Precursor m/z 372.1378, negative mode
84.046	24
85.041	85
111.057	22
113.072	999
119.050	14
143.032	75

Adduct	[M+HCOO]-
Candidate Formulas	C15H19F2N3O3 (+0.5 ppm), C16H23FNO3P (-1.1 ppm), C12H26ClN3O3S (+3.8 ppm), C14H27Cl2NO3 (+8.6 ppm); 41 CHNOPSFCl formulas within 10 ppm
Formula	C15H19F2N3O3
Smiles	CC(NC(=O)N1CCNC(=O)CC1)c1ccc(OC(F)F)cc1
Instrument	Bruker timsTOF Pro 2
Collision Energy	60 eV
Ccs	185.3
